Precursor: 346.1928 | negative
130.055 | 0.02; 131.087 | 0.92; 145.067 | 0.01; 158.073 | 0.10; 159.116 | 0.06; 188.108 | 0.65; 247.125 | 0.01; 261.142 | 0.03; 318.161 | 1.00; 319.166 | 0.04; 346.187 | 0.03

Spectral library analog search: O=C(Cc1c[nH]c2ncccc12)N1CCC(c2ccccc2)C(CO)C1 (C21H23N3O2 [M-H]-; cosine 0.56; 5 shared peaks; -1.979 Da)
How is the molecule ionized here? [M-H]-
What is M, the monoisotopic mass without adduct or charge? 347.1998
So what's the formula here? C22H25N3O
Label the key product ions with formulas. 318.161 C20H20N3O-, 188.108 C12H14NO-, 159.116 C12H15-, 158.073 C9H8N3-, 131.087 C10H11-
SMILES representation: c1c(C)cc(C2(C(=O)N(C)Cc3nc4ccccc4[nH]3)CCC2)cc1C
MS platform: Bruker timsTOF Pro 2
Which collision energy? 40 eV
Collision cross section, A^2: 192.2
